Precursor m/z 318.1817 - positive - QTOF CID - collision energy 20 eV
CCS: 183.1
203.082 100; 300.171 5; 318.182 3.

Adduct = [M+H]+
Candidate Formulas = C10H23N9OS (-0.6 ppm), C17H23N3O3 (+1.5 ppm), C12H21F2N7O (-9.9 ppm); 23 CHNOPSFCl formulas within 10 ppm
Formula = C17H23N3O3
Precursor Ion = C17H24N3O3+
Fragments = 300.171 C17H22N3O2+; 203.082 C11H11N2O2+
Neutral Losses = H2O (water) to 300.171
Groups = amide, lactam, alcohol, aniline nitrogen, benzene ring
Smiles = C1(O)CCCC1CNC(=O)c1ccc2c(c1)NC(=O)CCN2C
